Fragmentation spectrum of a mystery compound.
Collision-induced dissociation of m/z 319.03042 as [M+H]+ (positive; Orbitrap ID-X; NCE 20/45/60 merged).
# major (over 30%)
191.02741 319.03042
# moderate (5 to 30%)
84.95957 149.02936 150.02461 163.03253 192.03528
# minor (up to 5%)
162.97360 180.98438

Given [M+H]+, one obtains M = 319.03042 - 1.0073 = 318.0231 Da.
46 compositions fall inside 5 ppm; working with C15H11ClN2O2S (+0.5 ppm; RDBE 11).
Annotated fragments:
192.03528 C9H8N2OS+, loss of C6H4ClO
191.02741 C9H7N2OS+, loss of C6H5ClO
163.03253 C8H7N2S+, loss of C7H5ClO2
150.02461 C7H6N2S+, loss of C8H6ClO2
Fragmentation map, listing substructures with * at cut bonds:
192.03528 *CC(=O)Nc1ccc2ncsc2c1
191.02741 *CC(=O)Nc1ccc2ncsc2c1
150.02461 *Nc1ccc2ncsc2c1
Pretty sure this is O=C(COc1ccc(Cl)cc1)Nc1ccc2ncsc2c1 - formula checks out as C15H11ClN2O2S.
